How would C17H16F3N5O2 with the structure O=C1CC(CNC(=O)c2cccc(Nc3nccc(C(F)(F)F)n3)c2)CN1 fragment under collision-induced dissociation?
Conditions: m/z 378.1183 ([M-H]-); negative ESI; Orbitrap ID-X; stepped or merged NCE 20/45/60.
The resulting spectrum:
strong (30-100%): 378.1185	82.0296	162.0281. medium (5-30%): 238.0600	41.9982	68.9953	139.0517.
